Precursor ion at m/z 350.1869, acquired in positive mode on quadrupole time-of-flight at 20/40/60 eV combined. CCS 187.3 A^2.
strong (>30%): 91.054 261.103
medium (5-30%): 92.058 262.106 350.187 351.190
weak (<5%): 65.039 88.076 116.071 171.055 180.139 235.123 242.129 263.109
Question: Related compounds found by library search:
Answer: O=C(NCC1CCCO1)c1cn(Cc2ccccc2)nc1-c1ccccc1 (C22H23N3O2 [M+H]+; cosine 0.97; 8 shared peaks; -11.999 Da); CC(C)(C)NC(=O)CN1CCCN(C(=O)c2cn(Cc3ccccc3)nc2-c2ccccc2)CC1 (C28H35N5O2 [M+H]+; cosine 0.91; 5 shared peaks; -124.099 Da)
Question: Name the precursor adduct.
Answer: [M+H]+
Question: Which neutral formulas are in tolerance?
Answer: C21H23N3O2 (+1.7 ppm), C13H27N5O4S (+3.6 ppm), C12H26F3N3O5 (-8.1 ppm), C18H24F5N (-9.4 ppm); 41 CHNOPSFCl formulas within 10 ppm
Question: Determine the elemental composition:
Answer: C21H23N3O2
Question: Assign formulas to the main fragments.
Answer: 261.103 C17H13N2O+, 171.055 C10H7N2O+, 91.054 C7H7+
Question: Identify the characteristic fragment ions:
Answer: 91.054 = benzyl/tropylium
Question: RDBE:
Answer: 12
Question: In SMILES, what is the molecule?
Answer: CCN(CCO)C(=O)c1cn(Cc2ccccc2)nc1-c1ccccc1
